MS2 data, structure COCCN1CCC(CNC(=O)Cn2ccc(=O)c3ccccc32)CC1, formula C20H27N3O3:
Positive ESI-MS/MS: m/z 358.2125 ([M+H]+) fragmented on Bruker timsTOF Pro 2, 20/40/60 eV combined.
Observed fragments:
| m/z | rel. int. | ion |
|---|---|---|
| 358.213 | 100 | C20H28N3O3+ |
| 326.186 | 18 | C19H24N3O2+ |
| 199.144 | 6 | C10H19N2O2+ |
| 186.056 | 37 | C11H8NO2+ |
| 173.165 | 6 | C9H21N2O+ |
| 167.119 | 18 | C9H15N2O+ |
| 160.076 | 9 | C10H10NO+ |
| 158.060 | 12 | C10H8NO+ |
| 156.139 | 25 | C9H18NO+ |
| 146.060 | 10 | C9H8NO+ |
| 130.065 | 6 | C9H8N+ |
| 124.112 | 6 | C8H14N+ |
Collision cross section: 175.6
